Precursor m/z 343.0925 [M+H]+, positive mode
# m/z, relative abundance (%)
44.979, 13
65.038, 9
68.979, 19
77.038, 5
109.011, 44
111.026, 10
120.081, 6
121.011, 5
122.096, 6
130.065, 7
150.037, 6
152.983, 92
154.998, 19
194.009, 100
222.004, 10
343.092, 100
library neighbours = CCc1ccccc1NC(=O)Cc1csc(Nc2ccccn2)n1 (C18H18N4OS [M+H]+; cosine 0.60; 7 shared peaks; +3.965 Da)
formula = C18H18N2OS2
precursor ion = C18H19N2OS2+
fragments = 222.004 C10H8NOS2+, 194.009 C9H8NS2+, 130.065 C9H8N+, 122.096 C8H12N+, 120.081 C8H10N+, 77.038 C6H5+
smiles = c1(-c2cccs2)nc(C)sc1CC(=O)Nc1ccccc1CC
instrument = Orbitrap ID-X, MSn scans merged into one pseudo-MS2
collision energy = stepped or merged NCE 20/40/45/60
